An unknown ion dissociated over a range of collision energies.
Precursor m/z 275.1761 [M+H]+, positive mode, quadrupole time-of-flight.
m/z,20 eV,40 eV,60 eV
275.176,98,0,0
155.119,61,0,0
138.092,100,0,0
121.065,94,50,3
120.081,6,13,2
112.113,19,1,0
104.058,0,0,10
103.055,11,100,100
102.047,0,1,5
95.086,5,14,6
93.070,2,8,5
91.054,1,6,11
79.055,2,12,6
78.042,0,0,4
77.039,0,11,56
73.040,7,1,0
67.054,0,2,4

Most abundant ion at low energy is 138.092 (C8H12NO+); at high energy it is 103.055 (C8H7+).
Q: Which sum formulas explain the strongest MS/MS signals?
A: 155.119 C8H15N2O+; 138.092 C8H12NO+; 121.065 C8H9O+; 120.081 C8H10N+; 112.113 C7H14N+; 103.055 C8H7+; 95.086 C7H11+; 91.054 C7H7+
Q: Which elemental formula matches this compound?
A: C16H22N2O2
Q: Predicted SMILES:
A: O=C(NCCC1=CCCC1)NC(CO)c1ccccc1
